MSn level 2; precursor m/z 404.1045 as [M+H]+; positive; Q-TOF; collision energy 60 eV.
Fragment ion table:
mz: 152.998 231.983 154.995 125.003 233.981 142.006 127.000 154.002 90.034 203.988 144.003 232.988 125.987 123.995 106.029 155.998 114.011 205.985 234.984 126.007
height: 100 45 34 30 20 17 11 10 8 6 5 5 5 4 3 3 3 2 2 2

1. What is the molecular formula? C16H22ClN3O5S
2. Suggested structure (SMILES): COC(=O)N1CCC(CNC(=O)c2ccc(Cl)c(NS(C)(=O)=O)c2)CC1
